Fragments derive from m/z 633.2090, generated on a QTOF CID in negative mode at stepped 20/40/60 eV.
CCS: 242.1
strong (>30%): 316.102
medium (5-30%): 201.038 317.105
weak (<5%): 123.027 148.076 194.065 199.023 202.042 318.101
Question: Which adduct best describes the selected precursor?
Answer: [2M-H]-
Question: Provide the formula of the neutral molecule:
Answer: C17H19NO3S
Question: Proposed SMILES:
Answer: CCN(C(=O)c1cccc(C(=O)O)c1)C(C)Cc1ccsc1
